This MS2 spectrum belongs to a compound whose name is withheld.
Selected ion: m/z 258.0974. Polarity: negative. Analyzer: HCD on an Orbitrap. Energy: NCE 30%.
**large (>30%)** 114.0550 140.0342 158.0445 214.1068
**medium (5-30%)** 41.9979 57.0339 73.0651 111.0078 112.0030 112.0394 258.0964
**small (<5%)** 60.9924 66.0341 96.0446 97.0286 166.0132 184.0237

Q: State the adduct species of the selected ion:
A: [M-H]-
Q: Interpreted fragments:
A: 214.1068 C10H16NO4-, 158.0445 C6H8NO4-, 140.0342 C6H6NO3-, 114.0550 C5H8NO2-, 112.0394 C5H6NO2-, 111.0078 C5H3O3-, 73.0651 C4H9O-, 41.9979 CNO-
Q: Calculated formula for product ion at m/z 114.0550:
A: C5H8NO2-
Q: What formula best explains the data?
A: C11H17NO6
Q: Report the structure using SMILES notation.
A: CC(C)(C)OC(=O)N1CCC(C(=O)O)C1C(=O)O
